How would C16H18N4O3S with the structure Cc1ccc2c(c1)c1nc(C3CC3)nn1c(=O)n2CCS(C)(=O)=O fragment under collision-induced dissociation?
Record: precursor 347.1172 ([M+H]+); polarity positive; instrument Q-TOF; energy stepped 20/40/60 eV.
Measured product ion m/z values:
81.0453 (2), 82.0532 (2), 109.0402 (4), 131.0609 (4), 132.0684 (4), 159.0557 (7), 186.0668 (4), 212.0828 (3), 214.0861 (4), 225.0779 (3), 225.1138 (3), 239.0934 (29), 240.1008 (27), 241.1083 (12), 267.1247 (26), 347.1176 (100)
CCS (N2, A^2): 179.0
